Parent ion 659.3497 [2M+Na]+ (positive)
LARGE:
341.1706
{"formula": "C15H22N6O2", "fragments": "341.1706 C15H22N6NaO2+", "rdbe": "8", "instrument": "Bruker timsTOF Pro 2", "collision_energy": "60 eV", "ccs": "242.9"}
